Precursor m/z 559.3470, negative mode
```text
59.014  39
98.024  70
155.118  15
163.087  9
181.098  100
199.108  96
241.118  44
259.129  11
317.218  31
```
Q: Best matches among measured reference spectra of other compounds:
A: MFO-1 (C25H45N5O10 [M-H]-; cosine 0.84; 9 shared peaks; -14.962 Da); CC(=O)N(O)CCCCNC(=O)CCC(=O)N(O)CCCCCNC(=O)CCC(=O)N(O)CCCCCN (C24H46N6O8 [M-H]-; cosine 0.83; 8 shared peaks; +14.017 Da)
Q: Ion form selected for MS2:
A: [M-H]-
Q: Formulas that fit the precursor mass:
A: C21H44F4N10O3 (+1.6 ppm), C25H48N6O8 (+1.6 ppm), C25H47F2N8O2P (+2.7 ppm), C32H53N2O2PS (-4.0 ppm), C22H52N6O8S (-4.4 ppm); 92 CHNOPSFCl formulas within 5 ppm
Q: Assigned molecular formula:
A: C25H48N6O8
Q: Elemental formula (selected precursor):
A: C25H47N6O8-
Q: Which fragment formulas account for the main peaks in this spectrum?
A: 241.118 C11H17N2O4-; 199.108 C9H15N2O3-; 181.098 C9H13N2O2-; 98.024 C4H4NO2-; 59.014 C2H3O2-
Q: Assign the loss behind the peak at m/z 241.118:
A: C14H30N4O4
Q: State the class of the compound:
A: Carboxylic acids and derivatives / Carboxylic acid derivatives
Q: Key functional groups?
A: amide; primary amine
Q: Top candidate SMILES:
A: CC(=O)N(O)CCCCCNC(=O)CCC(=O)N(O)CCCCCNC(=O)CCC(=O)N(O)CCCCCN
Q: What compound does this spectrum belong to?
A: deferoxamine
Q: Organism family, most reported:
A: Streptomycetaceae
Q: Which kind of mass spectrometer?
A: Orbitrap ID-X
Q: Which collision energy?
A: NCE 30
